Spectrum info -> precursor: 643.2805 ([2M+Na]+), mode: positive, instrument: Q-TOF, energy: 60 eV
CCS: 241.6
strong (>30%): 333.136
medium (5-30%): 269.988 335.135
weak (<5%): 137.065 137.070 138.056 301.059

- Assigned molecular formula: C14H22N4O2S
- What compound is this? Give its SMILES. CC1CN(C(=O)NCc2nc(C(C)(C)C)cs2)CC(=O)N1
